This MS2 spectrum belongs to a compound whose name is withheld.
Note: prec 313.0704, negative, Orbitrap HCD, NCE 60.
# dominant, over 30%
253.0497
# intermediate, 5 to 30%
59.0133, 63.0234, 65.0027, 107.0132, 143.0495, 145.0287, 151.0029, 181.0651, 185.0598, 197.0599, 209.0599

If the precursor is [M-H]-, then M = 313.0704 + 1.0073 = 314.0777 Da.
Of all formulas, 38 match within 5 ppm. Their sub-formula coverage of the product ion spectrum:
C10H11FN6O5 +0.6 ppm, 100%
C11H15N4O5P -1.0 ppm, 100%
C17H14O6 -4.3 ppm, 100%
Coverage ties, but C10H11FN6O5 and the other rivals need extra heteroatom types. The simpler C17H14O6 is right (-4.3 ppm; RDBE 11).
Can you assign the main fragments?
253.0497 C15H9O4-, loss of acetic acid (C2H4O2)
209.0599 C14H9O2-, loss of C3H4O4
197.0599 C13H9O2-, loss of C4H4O4
145.0287 C9H5O2-, loss of C8H8O4
143.0495 C10H7O-, loss of C7H6O5
107.0132 C6H3O2-, loss of C11H10O4
65.0027 C4HO-, loss of C13H12O5
63.0234 C5H3-, loss of C12H10O6
59.0133 C2H3O2-, loss of C15H10O4; acetate or sugar cross-ring ion
Identified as CC(=O)OC1C(=O)c2c(O)cc(O)cc2OC1c1ccccc1 (molecular formula C17H14O6).
